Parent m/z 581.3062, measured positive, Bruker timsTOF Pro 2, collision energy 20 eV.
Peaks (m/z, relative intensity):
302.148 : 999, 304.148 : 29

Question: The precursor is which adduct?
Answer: [2M+Na]+
Question: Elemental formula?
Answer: C14H21N3O3
Question: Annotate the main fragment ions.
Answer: 302.148 C14H21N3NaO3+
